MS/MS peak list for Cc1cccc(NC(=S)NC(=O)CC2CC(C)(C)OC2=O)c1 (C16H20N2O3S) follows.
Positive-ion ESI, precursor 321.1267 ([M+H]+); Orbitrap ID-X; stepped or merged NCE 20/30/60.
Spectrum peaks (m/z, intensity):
abundant (30-100%)	81.070 [C6H9+] / 109.065 [C7H9O+] / 155.070 [C8H11O3+] / 172.097 [C8H14NO3+]
less abundant (5-30%)	83.085 [C6H11+] / 84.081 / 85.065 [C5H9O+] / 93.070 [C7H9+] / 108.080 [C7H10N+] / 126.091 [C7H12NO+] / 137.059 [C8H9O2+] / 150.037 [C8H8NS+] / 154.086 [C8H12NO2+] / 167.064 [C8H11N2S+] / 321.124 [C16H21N2O3S+]
low abundance (0-5%)	152.016 [C7H6NOS+]
